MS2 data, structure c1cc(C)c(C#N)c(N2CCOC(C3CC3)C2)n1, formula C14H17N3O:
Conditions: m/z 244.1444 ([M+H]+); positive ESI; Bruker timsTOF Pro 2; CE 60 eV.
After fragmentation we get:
#m/z (Th)	abundance %
117.0456	100
90.0355	80
158.0726	74
134.0725	30
157.0671	28
131.0613	27
92.0504	26
119.0608	17
132.0689	16
105.0456	12
170.0723	12
133.0766	11
102.0349	11
184.0881	11
130.0534	10
116.0503	10
CCS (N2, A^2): 158.2
